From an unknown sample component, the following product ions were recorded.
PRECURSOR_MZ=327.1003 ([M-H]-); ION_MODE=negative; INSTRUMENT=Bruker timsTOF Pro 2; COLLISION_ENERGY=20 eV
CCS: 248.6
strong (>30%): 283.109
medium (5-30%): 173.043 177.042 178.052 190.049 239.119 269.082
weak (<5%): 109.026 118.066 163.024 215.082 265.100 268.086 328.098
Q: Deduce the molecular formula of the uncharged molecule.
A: C17H16N2O5
Q: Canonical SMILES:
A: CN(C(=O)c1ccc(C(=O)O)o1)C1CCN(c2ccccc2)C1=O
